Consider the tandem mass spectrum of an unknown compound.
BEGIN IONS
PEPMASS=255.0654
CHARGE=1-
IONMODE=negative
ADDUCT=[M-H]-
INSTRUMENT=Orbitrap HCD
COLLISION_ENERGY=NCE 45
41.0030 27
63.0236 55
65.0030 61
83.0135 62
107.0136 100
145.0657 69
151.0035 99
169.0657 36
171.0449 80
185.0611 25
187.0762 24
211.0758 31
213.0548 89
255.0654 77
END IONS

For [M-H]- the neutral molecule weighs 255.0654 + 1.0073 = 256.0727.
Accurate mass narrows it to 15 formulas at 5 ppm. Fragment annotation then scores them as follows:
C10H13ClN4O2 -0.1 ppm, 87%
C9H13N4O3P +0.6 ppm, 84%
C8H9FN6O3 +2.6 ppm, 80%
C15H12O4 -3.4 ppm, 100%
C6H14FN4O4P -3.9 ppm, 87%
Scoring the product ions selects C15H12O4 (mass error -3.4 ppm, RDBE 10).
Given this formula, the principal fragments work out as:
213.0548 C13H9O3-, loss of C2H2O
211.0758 C14H11O2-, loss of CO2
187.0762 C12H11O2-, loss of C3O2
185.0611 C12H9O2-, loss of C3H2O2
169.0657 C12H9O-, loss of C3H2O3
151.0035 C7H3O4-, loss of C8H8
107.0136 C6H3O2-, loss of C9H8O2
63.0236 C5H3-, loss of C10H8O4
41.0030 C2HO-, loss of C13H10O3
Here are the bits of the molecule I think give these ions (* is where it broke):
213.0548 *c1c(O)cc(O)cc1OC(*)c1ccccc1
151.0035 *Oc1cc(O)cc(O)c1C(*)=O
107.0136 *c1cc(O)cc(O)c1*
The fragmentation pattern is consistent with O=C1CC(c2ccccc2)Oc2cc(O)cc(O)c21, formula C15H12O4.
Which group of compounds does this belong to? Flavans
